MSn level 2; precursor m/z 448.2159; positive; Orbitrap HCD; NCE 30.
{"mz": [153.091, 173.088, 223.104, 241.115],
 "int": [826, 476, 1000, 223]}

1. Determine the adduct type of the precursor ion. [M+H]+
2. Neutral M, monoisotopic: 447.2082
3. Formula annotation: C22H27F2N5O3
4. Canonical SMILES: CC(F)(F)c1ccc(Cn2cc(CCNC(=O)C34CCC(C(=O)O)(CC3)CC4)nn2)nc1
